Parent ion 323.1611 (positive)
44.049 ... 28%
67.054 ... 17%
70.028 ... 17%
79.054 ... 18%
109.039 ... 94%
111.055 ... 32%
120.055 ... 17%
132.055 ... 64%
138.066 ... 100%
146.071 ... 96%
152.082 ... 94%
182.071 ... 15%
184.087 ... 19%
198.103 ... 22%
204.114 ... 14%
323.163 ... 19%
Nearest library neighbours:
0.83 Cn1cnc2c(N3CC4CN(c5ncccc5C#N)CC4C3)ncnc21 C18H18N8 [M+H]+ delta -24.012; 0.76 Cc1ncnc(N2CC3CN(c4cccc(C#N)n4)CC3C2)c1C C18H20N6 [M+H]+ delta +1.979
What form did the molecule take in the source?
[M+H]+
Candidate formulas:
C9H22N8O3S (+0.8 ppm), C17H18N6O (-1.2 ppm), C14H27O6P (-2.2 ppm); 18 CHNOPSFCl formulas within 5 ppm
Molecular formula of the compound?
C17H18N6O
Main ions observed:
198.103 C12H12N3+, 152.082 C7H10N3O+, 146.071 C8H8N3+, 138.066 C6H8N3O+, 132.055 C7H6N3+, 111.055 C5H7N2O+, 109.039 C5H5N2O+, 44.049 C2H6N+
Please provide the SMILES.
COc1ccnc(N2CC3CN(c4ccc(C#N)cn4)CC3C2)n1
Instrument:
Orbitrap ID-X
Energy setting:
NCE 60%
